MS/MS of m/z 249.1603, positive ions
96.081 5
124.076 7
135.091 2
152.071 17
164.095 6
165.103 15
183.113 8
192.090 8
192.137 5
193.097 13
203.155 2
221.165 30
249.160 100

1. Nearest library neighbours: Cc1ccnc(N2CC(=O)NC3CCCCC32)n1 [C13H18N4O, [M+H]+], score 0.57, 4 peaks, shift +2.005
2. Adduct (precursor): [M+H-H2O]+
3. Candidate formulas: C14H22N2O3 (+2.1 ppm), C12H27O4P (-4.2 ppm), C13H27ClO3 (-4.8 ppm), C14H22F4 (-8.2 ppm); 12 CHNOPSFCl formulas within 10 ppm
4. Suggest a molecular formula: C14H22N2O3
5. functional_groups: amide; alcohol
6. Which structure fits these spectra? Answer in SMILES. CN(C(=O)c1cc(C(C)(C)C)on1)C1CCCC1O
7. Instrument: Bruker timsTOF Pro 2
8. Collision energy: 20 eV
9. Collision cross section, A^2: 160.7
